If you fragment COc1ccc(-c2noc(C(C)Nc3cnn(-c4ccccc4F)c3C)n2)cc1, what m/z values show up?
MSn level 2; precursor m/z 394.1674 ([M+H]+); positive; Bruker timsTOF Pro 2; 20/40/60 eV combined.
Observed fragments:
strong (>30%): 136.056 218.110 394.168
medium (5-30%): 107.061 147.055 175.062
CCS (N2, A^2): 198.9
